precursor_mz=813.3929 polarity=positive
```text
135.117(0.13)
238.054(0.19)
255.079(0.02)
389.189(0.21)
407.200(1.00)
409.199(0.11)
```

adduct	[2M+H]+
neutral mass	406.1926
formula	C21H30N2O4S
groups	amide; sulfonamide; benzene ring
smiles	Cc1ccc(S(=O)(=O)NC2CC2)cc1C(=O)NCC1CCC2(CCCCC2)O1
name	5-(cyclopropylsulfamoyl)-2-methyl-N-({1-oxaspiro[4.5]decan-2-yl}methyl)benzamide
instrument	Bruker timsTOF Pro 2
collision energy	20/40/60 eV combined
ccs	281.0
